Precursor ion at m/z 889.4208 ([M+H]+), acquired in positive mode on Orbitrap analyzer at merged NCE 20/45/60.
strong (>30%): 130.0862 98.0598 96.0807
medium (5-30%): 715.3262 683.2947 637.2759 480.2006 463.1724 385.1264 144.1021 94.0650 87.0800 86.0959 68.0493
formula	C49H54F2N8O6
precursor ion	C49H55F2N8O6+
class	Benzenoids > Fluorenes
groups	amide, methoxy, carbamate, benzene ring, piperidine, pyrrolidine, imidazole
name	Ledipasvir
smiles	C12(CC1)CC(c1ncc(-c3ccc4c(c3)C(F)(F)c3cc(-c5ccc6nc(C7C8CCC(C8)N7C(=O)C(NC(=O)OC)C(C)C)[nH]c6c5)ccc3-4)[nH]1)N(C(=O)C(NC(=O)OC)C(C)C)C2
